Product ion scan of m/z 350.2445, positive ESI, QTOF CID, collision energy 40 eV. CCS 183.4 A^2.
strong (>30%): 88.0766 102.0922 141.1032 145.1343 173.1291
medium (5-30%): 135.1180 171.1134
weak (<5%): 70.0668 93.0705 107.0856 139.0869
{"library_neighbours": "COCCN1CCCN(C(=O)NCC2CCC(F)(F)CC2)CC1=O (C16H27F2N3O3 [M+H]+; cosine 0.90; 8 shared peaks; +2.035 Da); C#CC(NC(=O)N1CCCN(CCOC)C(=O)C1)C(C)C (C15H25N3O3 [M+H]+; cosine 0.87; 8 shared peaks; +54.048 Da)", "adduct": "[M+H]+", "neutral_mass": "349.2365", "candidate_formulas": "C16H32FN3O4 (-1.3 ppm), C19H31N3O3 (+2.0 ppm), C17H33F2N3S (+2.6 ppm), C19H31F4N (-5.8 ppm), C14H29F2N7O (-8.4 ppm); 17 CHNOPSFCl formulas within 10 ppm", "formula": "C19H31N3O3", "fragments": "141.1032 C7H13N2O+, 102.0922 C5H12NO+, 88.0766 C4H10NO+", "smiles": "COCCN1CCCN(C(=O)NC2CC3CC2C2CCCC32)CC1=O"}
